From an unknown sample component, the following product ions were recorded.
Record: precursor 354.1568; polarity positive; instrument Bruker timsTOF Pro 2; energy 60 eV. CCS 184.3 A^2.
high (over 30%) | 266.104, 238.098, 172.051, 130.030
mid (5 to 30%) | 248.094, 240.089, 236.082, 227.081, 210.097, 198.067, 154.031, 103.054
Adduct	[M+H]+
Formula	C18H19N5O3
Smiles	CCn1nc(-c2nnc3n2CC(C(=O)OC)CC3)c2ccccc2c1=O
